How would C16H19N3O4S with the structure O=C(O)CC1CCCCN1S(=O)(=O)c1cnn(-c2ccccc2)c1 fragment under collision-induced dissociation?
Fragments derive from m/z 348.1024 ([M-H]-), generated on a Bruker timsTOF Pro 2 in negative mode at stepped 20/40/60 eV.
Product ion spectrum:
92.0500 (9), 116.0510 (4), 141.0459 (13), 143.0615 (47), 277.1011 (2), 304.1132 (100), 348.1019 (21)
